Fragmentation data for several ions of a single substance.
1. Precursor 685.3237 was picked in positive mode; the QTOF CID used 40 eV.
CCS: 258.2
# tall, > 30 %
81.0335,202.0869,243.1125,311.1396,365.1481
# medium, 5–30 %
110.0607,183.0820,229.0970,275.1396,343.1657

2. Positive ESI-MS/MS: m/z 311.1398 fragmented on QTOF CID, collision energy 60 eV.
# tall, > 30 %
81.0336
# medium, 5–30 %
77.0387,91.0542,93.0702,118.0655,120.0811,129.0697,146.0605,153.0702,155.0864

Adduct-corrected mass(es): 342.1582 from 685.3237 as [2M+H]+, 342.1587 from 311.1398 as [M+H-CH3OH]+.
Q: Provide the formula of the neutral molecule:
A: C19H22N2O4
Q: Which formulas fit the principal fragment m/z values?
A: from the [M+H-CH3OH]+ precursor, 146.0605 C9H8NO+, 120.0811 C8H10N+, 118.0655 C8H8N+, 91.0542 C7H7+, 81.0336 C5H5O+
Q: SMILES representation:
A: COCc1ccccc1CNC(=O)C1CC(=O)N(Cc2ccco2)C1
